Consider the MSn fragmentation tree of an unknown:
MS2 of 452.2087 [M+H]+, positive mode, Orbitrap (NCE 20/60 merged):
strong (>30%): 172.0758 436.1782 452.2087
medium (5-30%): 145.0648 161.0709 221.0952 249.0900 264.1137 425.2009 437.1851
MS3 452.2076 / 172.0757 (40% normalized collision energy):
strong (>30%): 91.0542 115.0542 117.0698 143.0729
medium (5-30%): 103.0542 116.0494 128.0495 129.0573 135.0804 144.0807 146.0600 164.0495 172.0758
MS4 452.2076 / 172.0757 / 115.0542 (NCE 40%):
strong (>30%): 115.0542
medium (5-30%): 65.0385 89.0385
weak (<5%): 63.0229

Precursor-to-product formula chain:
C27H26N5O2+, minus C16H16N4O gives C11H10NO+, minus C2H3NO gives C9H7+
1. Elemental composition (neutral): C27H25N5O2
2. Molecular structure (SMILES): c1cc2c(Nc3cc(NC(=O)c4cccc(C(C)(C)C#N)c4)ccc3C)ncnc2cc1OC
